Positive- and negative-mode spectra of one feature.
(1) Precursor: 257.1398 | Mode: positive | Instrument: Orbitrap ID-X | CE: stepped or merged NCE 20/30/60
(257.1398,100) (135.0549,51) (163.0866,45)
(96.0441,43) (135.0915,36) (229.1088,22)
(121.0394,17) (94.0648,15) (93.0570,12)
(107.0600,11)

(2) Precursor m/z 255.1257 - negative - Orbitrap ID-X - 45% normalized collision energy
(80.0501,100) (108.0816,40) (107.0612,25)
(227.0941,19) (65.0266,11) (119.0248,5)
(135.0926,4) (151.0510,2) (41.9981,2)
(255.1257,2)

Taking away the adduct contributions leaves 256.1325 from 257.1398 as [M+H]+; 256.1330 from 255.1257 as [M-H]-.
1. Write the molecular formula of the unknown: C14H16N4O
2. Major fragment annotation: from the [M+H]+ precursor, 229.1088 C12H13N4O+, 163.0866 C9H11N2O+, 135.0915 C8H11N2+, 135.0549 C7H7N2O+, 121.0394 C6H5N2O+
3. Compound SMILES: Cn1ncc(C2CCC2)c1C(=O)Nc1ccncc1
4. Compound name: 4-cyclobutyl-1-methyl-N-(pyridin-4-yl)-1H-pyrazole-5-carboxamide
